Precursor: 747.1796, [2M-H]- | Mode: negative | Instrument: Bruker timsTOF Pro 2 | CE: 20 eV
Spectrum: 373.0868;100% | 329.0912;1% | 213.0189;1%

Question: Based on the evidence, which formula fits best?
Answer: C18H18N2O5S
